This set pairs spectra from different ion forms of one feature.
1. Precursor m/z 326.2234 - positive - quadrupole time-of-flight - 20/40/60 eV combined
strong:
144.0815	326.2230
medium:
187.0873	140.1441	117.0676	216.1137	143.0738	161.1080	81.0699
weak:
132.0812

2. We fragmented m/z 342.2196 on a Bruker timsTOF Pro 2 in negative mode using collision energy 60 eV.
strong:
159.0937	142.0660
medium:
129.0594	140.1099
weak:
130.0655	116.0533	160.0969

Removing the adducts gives 343.2267 from 326.2234 as [M+H-H2O]+; 343.2269 from 342.2196 as [M-H]-.
1. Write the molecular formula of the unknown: C20H29N3O2
2. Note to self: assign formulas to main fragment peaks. from the [M-H]- precursor, 159.0937 C10H11N2-, 142.0660 C10H8N-, 140.1099 C8H14NO-, 129.0594 C9H7N-, 116.0533 C8H6N-
3. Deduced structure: CC(O)(CNC(=O)NCCc1c[nH]c2ccccc12)C1CCCCC1
